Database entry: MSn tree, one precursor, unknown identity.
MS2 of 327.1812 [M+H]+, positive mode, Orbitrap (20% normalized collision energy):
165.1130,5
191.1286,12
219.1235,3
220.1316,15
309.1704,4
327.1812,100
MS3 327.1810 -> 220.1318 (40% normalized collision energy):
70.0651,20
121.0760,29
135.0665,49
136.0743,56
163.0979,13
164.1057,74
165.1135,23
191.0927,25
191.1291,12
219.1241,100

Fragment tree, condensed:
C18H23N4O2+ -(C7H7O)-> C11H16N4O+
formula: C18H22N4O2
smiles: Cc1cccc(OC(C)C(=O)Nc2cc(N3CCCC3)ncn2)c1
